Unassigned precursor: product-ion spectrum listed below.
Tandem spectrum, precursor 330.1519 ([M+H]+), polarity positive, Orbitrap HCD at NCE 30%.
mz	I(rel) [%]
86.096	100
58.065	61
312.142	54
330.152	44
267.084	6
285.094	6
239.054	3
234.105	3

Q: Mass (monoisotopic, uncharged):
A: 329.1449
Q: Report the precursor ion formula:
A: C19H24NO2S+
Q: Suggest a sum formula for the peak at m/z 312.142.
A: C19H22NOS+
Q: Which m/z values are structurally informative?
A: 58.065 = dimethyliminium
Q: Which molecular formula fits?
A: C19H23NO2S
Q: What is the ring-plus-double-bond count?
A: 9
Q: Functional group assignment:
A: alcohol, tertiary amine, benzene ring
Q: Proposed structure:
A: CN(C)CCCOc1ccc2c(c1)Sc1ccccc1CC2O
